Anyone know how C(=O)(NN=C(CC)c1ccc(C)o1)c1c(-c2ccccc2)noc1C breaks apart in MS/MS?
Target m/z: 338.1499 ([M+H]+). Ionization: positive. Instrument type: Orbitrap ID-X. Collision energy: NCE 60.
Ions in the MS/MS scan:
(43.018,161) | (53.039,142) C4H5+ | (91.054,155) | (95.049,178) | (96.045,276) | (108.045,166) C6H6NO+ | (136.076,172) C8H10NO+ | (144.045,999) C9H6NO+
